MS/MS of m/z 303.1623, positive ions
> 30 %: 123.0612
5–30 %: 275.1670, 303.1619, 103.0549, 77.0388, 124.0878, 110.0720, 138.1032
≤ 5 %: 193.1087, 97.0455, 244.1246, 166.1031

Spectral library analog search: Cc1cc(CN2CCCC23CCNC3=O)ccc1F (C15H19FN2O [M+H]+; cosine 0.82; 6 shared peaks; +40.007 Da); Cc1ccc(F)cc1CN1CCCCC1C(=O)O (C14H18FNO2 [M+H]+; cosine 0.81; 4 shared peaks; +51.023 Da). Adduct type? [M+H]+. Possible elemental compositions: C16H19FN4O (+2.4 ppm), C10H21F3N4O3 (-5.1 ppm), C17H28Cl2 (-5.9 ppm), C10H24ClFN4O3 (+9.7 ppm); 23 CHNOPSFCl formulas within 10 ppm. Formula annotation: C16H19FN4O. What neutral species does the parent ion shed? CO (carbon monoxide) to 275.1670. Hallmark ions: 77.0388 = phenyl. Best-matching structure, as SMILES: Cc1ccc(F)cc1CN1CCN(c2cnn(C)c2)C(=O)C1. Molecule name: 4-[(5-fluoro-2-methylphenyl)methyl]-1-(1-methyl-1H-pyrazol-4-yl)piperazin-2-one. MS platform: Bruker timsTOF Pro 2. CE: stepped 20/40/60 eV. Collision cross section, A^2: 176.6.
